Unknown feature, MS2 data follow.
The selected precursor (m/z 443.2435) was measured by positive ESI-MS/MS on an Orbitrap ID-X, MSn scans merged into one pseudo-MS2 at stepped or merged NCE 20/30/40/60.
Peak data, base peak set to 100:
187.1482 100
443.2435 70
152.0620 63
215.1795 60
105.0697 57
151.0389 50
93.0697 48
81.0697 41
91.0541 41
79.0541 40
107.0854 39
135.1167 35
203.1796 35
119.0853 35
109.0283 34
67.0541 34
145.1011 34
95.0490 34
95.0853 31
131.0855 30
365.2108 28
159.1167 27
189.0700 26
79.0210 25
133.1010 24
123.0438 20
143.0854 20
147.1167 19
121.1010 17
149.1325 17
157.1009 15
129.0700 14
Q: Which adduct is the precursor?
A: [M+H]+
Q: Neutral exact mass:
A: 442.2355
Q: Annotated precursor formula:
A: C26H35O6+
Q: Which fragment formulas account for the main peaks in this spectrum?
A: 215.1795 C16H23+, 187.1482 C14H19+, 105.0697 C8H9+
Q: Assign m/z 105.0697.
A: C8H9+
Q: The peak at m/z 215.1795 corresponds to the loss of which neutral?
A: C10H12O6
Q: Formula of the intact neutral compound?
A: C26H34O6
Q: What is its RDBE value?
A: 10
Q: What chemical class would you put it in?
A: Lipids and lipid-like molecules > Steroids and steroid derivatives > Steroid lactones
Q: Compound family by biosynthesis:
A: Terpenoids; Steroids; Bufadienolides
Q: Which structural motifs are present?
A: ester, alcohol, epoxide, steroid-type tetracycle
Q: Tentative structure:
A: CC(=O)OC1C(c2ccc(=O)oc2)C2(C)CCC3C(CCC4CC(O)CCC43C)C23OC13
Q: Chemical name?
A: Cinobufagin
